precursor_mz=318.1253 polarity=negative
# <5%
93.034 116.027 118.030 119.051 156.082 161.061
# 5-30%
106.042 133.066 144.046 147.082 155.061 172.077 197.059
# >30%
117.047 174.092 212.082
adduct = [M-H]-
candidate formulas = C19H17N3O2 (+1.6 ppm), C10H23ClFN3O5 (+4.9 ppm), C10H24F2N3O2PS (+9.7 ppm); 44 CHNOPSFCl formulas within 10 ppm
formula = C19H17N3O2
fragments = 174.092 C11H12NO-; 172.077 C11H10NO-; 156.082 C11H10N-; 147.082 C10H11O-; 133.066 C9H9O-; 119.051 C8H7O-; 117.047 C7H5N2-
smiles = CC(c1cc2ccccc2o1)N(C)C(=O)c1n[nH]c2ccccc12
instrument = Bruker timsTOF Pro 2
collision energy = 40 eV
ccs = 183.1
